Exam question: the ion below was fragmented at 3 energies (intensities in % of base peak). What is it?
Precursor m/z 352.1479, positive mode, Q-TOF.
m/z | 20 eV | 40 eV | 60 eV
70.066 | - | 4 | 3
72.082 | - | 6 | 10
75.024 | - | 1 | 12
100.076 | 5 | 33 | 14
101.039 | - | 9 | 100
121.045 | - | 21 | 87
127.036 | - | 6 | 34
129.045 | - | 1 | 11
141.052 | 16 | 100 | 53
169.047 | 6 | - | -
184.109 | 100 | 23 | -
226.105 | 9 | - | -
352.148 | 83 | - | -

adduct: [M+H]+
fragments: 141.052 C8H7F2+; 127.036 C7H5F2+; 101.039 C8H5+; 100.076 C5H10NO+
formula: C17H19F2N3O3
smiles: Cc1noc(C2CN(C(=O)CCc3cc(F)ccc3F)CC(C)O2)n1
name: 3-(2,5-difluorophenyl)-1-[(2R,6R)-2-methyl-6-(3-methyl-1,2,4-oxadiazol-5-yl)morpholin-4-yl]propan-1-one
